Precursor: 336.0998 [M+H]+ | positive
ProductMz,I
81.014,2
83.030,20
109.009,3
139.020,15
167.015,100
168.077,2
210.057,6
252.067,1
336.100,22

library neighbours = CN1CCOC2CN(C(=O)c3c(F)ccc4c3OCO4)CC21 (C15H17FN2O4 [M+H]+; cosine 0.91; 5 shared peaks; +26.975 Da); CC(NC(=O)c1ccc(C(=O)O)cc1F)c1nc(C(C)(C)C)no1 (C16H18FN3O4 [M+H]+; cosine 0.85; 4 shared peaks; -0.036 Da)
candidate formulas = C15H14FN3O5 (+2.3 ppm), C18H19ClFNS (+4.3 ppm), C12H18FN3O5S (-7.7 ppm); 79 CHNOPSFCl formulas within 10 ppm
formula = C15H14FN3O5
groups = amide; benzene ring; morpholine; aryl fluoride
smiles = C1CN(C(=O)c2c(F)ccc3c2OCO3)CC(c2nnc(C)o2)O1
instrument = Bruker timsTOF Pro 2
collision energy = stepped 20/40/60 eV
ccs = 167.9
